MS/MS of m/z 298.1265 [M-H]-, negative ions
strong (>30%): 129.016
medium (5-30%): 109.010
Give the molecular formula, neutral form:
C15H19F2NO3
Annotated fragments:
129.016 C6H3F2O-
Common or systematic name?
2-[4-(2,4-difluorophenoxy)piperidin-1-yl]butanoic acid
Molecular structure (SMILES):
CCC(C(=O)O)N1CCC(Oc2ccc(F)cc2F)CC1
Instrument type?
Bruker timsTOF Pro 2
Which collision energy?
40 eV
CCS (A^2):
174.2
